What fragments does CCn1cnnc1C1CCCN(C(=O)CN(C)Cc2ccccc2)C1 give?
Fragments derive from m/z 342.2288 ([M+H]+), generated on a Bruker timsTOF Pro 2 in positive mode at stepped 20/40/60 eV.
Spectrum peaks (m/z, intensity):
91.055;100[C7H7+]  342.229;84[C19H28N5O+]  134.097;52[C9H12N+]  221.141;25[C11H17N4O+]  193.146;24[C10H17N4+]  124.088;2[C6H10N3+]  150.103;2[C8H12N3+]
